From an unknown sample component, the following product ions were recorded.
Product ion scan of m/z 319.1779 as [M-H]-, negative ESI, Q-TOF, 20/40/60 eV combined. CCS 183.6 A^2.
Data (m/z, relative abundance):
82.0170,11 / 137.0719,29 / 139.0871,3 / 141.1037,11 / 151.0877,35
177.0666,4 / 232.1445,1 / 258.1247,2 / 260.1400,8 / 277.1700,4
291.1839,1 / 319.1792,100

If [M-H]- is correct, the neutral compound is 319.1779 + 1.0073 = 320.1852 Da.
Within 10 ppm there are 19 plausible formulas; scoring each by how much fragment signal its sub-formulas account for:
C16H24N4O3 +1.0 ppm, 100%
C9H24N10OS -1.1 ppm, 99%
C11H25ClN8O +3.7 ppm, 99%
Discriminating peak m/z 232.1445: C16H24N4O3 explains as C13H18N3O-; C9H24N10OS has no candidate.
Taking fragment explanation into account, C16H24N4O3 ranks highest (+1.0 ppm; RDBE 7).
Reading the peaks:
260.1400 C14H18N3O2-, loss of C2H5NO
177.0666 C9H9N2O2-, loss of C7H14N2O
151.0877 C8H11N2O-, loss of C8H12N2O2
141.1037 C7H13N2O-, loss of C9H10N2O2
139.0871 C7H11N2O-, loss of C9H12N2O2
137.0719 C7H9N2O-, loss of C9H14N2O2
Each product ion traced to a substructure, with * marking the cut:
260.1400 *C1CCCN(C(=O)Cn2cnc(C(C)C)cc2=O)C1
177.0666 *C(=O)Cn1cnc(C(C)C)cc1=O
151.0877 *Cn1cnc(C(C)C)cc1=O
141.1037 *N1CCCC(NC(C)=O)C1
Best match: CC(=O)NC1CCCN(C(=O)Cn2cnc(C(C)C)cc2=O)C1 [C16H24N4O3]
